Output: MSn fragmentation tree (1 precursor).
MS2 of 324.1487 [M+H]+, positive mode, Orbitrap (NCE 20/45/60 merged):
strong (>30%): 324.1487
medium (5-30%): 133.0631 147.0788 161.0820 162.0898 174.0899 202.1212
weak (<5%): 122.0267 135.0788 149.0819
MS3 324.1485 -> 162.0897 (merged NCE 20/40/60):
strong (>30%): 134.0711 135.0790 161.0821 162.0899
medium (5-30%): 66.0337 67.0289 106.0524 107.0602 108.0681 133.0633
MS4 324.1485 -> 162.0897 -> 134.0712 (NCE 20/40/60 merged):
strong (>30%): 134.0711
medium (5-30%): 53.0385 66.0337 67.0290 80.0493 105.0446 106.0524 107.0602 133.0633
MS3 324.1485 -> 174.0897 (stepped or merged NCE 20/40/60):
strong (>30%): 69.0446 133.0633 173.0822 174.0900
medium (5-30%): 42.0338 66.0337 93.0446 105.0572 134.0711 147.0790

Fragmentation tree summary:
C14H22N5O2S+ -(C6H12NO2S)-> C8H10N4+ -(CH2N)-> C7H8N3+
C14H22N5O2S+ -(C5H12NO2S)-> C9H10N4+
Which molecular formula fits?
C14H21N5O2S
Propose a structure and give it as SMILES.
Cc1cc(N2CCCC(N(C)S(C)(=O)=O)C2)n2nccc2n1
